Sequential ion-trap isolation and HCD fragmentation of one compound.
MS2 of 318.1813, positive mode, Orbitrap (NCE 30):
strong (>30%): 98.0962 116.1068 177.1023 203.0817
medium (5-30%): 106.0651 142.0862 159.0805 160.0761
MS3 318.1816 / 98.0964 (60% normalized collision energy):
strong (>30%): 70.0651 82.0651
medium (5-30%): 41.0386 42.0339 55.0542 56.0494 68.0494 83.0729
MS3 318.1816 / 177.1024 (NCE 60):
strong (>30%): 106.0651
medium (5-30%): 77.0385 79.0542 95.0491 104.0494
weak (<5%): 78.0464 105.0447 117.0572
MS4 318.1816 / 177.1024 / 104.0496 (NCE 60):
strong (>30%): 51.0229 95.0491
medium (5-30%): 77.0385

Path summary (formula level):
C17H24N3O3+, minus C11H12N2O3 gives C6H12N+
C17H24N3O3+, minus C7H11NO2 gives C10H13N2O+, minus C3H7NO gives C7H6N+
What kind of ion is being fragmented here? [M+H]+
Suggest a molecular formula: C17H23N3O3
Candidate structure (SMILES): CC1(O)CCCN(C(=O)NC2CCN(c3ccccc3)C2=O)C1
